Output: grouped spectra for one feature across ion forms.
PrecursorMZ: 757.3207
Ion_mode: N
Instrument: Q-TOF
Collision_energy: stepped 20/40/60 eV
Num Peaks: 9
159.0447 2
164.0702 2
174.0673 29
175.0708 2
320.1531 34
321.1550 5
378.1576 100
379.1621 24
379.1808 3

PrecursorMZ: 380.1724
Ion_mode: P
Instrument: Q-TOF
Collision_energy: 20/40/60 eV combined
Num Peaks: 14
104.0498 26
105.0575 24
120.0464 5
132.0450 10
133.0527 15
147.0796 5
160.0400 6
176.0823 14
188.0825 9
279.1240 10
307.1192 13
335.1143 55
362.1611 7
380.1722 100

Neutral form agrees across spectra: 379.1640 from 757.3207 as [2M-H]-, 379.1651 from 380.1724 as [M+H]+.
Molecular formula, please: C20H21N5O3. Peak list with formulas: from the [M+H]+ precursor, 335.1143 C18H15N4O3+; 307.1192 C17H15N4O2+; 176.0823 C9H10N3O+; 105.0575 C7H7N+; 104.0498 C7H6N+. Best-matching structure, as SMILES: CCNC(=O)c1cccc(NC(=O)COc2ccc(-c3ncnn3C)cc2)c1.
